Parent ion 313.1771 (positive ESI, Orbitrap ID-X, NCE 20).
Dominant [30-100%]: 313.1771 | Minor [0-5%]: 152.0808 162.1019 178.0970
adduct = [M+H]+
neutral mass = 312.1699
formula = C16H20N6O
fragments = 178.0970 C9H12N3O+
smiles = COc1cc(N2CCN(c3ccnc(C4CC4)n3)CC2)ncn1
